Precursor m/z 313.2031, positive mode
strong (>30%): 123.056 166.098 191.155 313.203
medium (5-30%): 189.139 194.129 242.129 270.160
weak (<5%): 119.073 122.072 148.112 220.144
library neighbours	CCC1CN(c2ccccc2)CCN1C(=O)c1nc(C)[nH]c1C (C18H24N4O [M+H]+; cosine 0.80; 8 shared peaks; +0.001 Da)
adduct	[M+H]+
neutral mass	312.1950
formula	C18H24N4O
fragments	191.155 C12H19N2+; 166.098 C8H12N3O+; 123.056 C6H7N2O+
rdbe	9
smiles	CCC1CN(c2ccccc2)CCN1C(=O)c1n[nH]c(C)c1C
instrument	Bruker timsTOF Pro 2
collision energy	20 eV
ccs	179.4
